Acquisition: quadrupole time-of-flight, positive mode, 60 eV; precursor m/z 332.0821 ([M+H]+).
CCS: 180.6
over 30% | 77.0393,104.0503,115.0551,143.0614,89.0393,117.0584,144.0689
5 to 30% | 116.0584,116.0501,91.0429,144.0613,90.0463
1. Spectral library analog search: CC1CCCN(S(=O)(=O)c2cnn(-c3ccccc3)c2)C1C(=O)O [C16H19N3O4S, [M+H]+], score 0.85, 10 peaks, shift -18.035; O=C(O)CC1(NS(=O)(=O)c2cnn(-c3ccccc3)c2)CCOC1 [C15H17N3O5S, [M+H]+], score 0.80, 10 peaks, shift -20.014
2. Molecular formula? C14H13N5O3S
3. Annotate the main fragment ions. 144.0689 C9H8N2+, 143.0614 C9H7N2+, 77.0393 C6H5+
4. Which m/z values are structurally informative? 77.0393 = phenyl
5. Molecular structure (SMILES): O=S(=O)(Nc1noc(C2CC2)n1)c1cnn(-c2ccccc2)c1
